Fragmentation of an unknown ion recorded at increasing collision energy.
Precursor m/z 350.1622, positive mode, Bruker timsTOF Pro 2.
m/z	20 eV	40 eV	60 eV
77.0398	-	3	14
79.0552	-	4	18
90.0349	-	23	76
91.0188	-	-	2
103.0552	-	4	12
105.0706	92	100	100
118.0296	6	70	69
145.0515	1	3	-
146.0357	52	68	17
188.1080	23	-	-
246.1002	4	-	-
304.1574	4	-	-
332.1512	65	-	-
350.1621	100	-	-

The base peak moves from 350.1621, C19H20N5O2+, at the lowest energy to 105.0706, C8H9+, at the highest.
{"adduct": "[M+H]+", "fragments": "332.1512 C19H18N5O+, 188.1080 C12H14NO+, 146.0357 C7H4N3O+, 105.0706 C8H9+, 103.0552 C8H7+, 79.0552 C6H7+, 77.0398 C6H5+", "formula": "C19H19N5O2", "smiles": "Cc1ccc(CN2CCC(NC(=O)c3ccc4[nH]nnc4c3)C2=O)cc1"}
